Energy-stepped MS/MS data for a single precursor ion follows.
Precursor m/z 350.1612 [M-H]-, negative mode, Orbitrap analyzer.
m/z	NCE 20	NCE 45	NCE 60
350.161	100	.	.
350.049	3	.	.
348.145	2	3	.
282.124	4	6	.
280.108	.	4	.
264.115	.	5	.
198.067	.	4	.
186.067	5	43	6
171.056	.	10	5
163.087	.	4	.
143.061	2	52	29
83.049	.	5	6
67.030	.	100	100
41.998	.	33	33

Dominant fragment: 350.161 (C19H20N5O2-) at low energy, 67.030 (C3H3N2-) at high energy.
What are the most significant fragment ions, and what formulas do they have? 186.067 C10H8N3O-; 171.056 C10H7N2O-; 143.061 C9H7N2-; 67.030 C3H3N2-; 41.998 CNO-
Formula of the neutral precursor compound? C19H21N5O2
Annotation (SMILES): O=C(NC1CC(Cn2cccn2)CC1O)c1cccc(-c2ccn[nH]2)c1
Common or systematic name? rac-N-[(1R,2R)-2-hydroxy-4-[(1H-pyrazol-1-yl)methyl]cyclopentyl]-3-(1H-pyrazol-3-yl)benzamide
